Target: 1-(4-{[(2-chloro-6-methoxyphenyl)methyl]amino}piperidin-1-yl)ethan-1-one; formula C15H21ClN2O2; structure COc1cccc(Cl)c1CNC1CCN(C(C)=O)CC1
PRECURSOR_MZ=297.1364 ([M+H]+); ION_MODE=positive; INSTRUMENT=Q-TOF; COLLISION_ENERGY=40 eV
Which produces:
155.027:44 153.022:2 127.032:15 125.016:100 99.000:3 91.055:7 89.040:6
Ion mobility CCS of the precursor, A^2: 165.6
